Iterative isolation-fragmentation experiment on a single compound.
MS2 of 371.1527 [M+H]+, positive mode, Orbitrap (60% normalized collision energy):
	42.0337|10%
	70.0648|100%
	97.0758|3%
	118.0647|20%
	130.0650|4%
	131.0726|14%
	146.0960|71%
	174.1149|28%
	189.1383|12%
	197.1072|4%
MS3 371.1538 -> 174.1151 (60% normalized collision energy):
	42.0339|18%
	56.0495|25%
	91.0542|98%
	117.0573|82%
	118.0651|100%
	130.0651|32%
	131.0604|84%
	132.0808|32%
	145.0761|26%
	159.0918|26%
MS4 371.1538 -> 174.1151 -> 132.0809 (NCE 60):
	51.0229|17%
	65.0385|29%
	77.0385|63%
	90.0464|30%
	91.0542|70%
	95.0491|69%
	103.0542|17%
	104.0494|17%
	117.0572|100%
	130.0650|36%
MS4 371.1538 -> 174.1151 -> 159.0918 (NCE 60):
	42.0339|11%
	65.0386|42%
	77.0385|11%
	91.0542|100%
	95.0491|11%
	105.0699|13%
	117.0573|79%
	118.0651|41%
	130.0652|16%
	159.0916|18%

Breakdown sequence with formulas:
C19H23N4O2S+ -(C8H9N2O2S)-> C11H14N2+ -(C2H4N)-> C9H10N+
C19H23N4O2S+ -(C8H9N2O2S)-> C11H14N2+ -(CH3)-> C10H11N2+
Formula	C19H22N4O2S
Smiles	Cc1ccccc1N1CCN(CC2=NS(=O)(=O)c3ccccc3N2)CC1
